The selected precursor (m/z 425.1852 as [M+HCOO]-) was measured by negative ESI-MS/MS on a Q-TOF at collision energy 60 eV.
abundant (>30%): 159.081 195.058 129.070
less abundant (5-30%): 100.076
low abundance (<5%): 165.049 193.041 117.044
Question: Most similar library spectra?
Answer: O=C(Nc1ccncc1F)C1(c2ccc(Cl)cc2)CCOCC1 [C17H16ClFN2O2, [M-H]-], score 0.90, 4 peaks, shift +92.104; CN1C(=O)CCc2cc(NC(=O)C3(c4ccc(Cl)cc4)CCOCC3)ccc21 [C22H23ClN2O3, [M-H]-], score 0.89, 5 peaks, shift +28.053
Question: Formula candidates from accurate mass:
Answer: C15H26F2N4O5 (-0.3 ppm), C12H29N8O2PS (-0.5 ppm), C20H29ClN2O3 (+0.9 ppm), C21H32O2S2 (+6.9 ppm), C10H24F4N8O3 (-9.9 ppm); 69 CHNOPSFCl formulas within 10 ppm
Question: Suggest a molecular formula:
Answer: C20H29ClN2O3
Question: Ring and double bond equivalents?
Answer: 7
Question: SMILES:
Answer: CC(C)(C)C(=O)NCCC(=O)NCC1(c2ccc(Cl)cc2)CCOCC1
